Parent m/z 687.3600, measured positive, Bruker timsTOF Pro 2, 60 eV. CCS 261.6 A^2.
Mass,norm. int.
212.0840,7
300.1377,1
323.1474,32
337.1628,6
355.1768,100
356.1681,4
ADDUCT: [2M+Na]+
NEUTRAL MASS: 332.1848
PRECURSOR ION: C34H48N8NaO6+
FRAGMENTS: 323.1474 C16H20N4NaO2+
FORMULA: C17H24N4O3
RDBE: 8
GROUPS: amide, methoxy, carbamate, pyridine, pyrrolidine
SMILES: COC(=O)NC1(C(=O)Nc2ccc(N3CCCC3)cn2)CCCC1
